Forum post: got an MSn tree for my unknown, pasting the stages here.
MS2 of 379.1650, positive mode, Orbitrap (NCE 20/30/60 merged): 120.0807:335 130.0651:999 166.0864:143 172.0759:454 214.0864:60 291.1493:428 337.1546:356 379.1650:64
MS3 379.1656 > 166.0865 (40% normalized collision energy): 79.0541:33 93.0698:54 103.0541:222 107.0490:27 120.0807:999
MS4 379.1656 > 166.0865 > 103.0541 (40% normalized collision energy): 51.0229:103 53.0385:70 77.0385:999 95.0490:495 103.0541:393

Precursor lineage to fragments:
C22H23N2O4+ -(C13H11NO2)-> C9H12NO2+ -(CH5NO2)-> C8H7+
What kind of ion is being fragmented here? [M+H]+. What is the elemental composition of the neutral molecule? C22H22N2O4. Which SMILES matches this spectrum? CC(=O)c1cn(CCC(=O)NC(Cc2ccccc2)C(=O)O)c2ccccc12. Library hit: EiM08-13451.
